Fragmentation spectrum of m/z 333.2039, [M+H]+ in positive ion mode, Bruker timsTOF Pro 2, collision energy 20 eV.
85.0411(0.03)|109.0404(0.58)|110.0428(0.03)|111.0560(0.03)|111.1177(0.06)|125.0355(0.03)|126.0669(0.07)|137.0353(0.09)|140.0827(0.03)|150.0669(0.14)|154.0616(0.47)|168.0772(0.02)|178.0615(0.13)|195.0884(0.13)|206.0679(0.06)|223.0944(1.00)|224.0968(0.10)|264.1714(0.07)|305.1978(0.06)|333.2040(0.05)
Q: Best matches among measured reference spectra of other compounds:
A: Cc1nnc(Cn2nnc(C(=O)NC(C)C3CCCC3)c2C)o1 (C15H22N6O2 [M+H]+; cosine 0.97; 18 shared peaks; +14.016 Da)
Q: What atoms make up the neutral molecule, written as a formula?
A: C16H24N6O2
Q: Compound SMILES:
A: Cc1nnc(Cn2nnc(C(=O)NC3CCCCCCC3)c2C)o1
